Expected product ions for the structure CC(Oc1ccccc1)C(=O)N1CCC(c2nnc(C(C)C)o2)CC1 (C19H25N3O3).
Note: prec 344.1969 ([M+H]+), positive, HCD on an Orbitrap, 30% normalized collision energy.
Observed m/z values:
250.1548 : 100
196.1442 : 97
121.0646 : 64
222.1600 : 28
194.1286 : 14
344.1962 : 14
82.0649 : 10
139.0865 : 5
208.1444 : 5
326.1859 : 4
109.0759 : 4
